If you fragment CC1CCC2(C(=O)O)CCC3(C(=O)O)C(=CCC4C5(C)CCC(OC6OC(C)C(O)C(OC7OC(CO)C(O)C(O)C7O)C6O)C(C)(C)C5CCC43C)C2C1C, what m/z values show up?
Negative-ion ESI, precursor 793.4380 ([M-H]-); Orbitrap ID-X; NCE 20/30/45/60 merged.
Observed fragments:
71.013 999
101.024 874
85.029 713
113.024 700
73.029 503
59.013 434
587.394 371
441.336 346
161.045 291
